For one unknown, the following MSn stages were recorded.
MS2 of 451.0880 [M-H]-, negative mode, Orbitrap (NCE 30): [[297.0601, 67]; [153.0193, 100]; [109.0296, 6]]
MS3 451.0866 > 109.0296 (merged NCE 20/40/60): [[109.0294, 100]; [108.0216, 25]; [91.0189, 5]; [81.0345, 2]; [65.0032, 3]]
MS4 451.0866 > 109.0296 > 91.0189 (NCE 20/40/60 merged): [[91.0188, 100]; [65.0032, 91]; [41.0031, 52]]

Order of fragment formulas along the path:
C20H19O12- -(C14H14O10)-> C6H5O2- -(H2O)-> C6H3O-
1. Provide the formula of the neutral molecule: C20H20O12
2. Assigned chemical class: Benzenoids > Benzene and substituted derivatives > Benzoic acids and derivatives
3. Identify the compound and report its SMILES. O=C(OCC1OC(OC(=O)c2ccc(O)c(O)c2)C(O)C(O)C1O)c1ccc(O)c(O)c1
